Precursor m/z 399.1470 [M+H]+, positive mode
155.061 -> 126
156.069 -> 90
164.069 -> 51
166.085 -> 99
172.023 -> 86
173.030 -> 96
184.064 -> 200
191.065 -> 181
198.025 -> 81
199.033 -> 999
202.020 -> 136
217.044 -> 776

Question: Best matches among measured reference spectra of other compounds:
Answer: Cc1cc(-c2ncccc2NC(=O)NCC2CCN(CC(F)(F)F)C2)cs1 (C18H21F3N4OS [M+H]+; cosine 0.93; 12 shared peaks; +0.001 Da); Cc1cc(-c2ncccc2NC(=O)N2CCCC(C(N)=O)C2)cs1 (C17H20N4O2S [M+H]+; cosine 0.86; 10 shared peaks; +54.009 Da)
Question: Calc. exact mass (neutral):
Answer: 398.1388
Question: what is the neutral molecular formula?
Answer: C18H21F3N4OS
Question: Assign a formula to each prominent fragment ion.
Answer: 217.044 C11H9N2OS+; 184.064 C11H8N2O+; 166.085 C7H11F3N+
Question: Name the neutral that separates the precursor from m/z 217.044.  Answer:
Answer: C7H13F3N2
Question: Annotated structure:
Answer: C1(CNC(=O)Nc2cccnc2-c2ccc(C)s2)CCN(CC(F)(F)F)C1
Question: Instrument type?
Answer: Bruker timsTOF Pro 2
Question: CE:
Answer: 60 eV
Question: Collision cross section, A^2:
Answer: 185.8
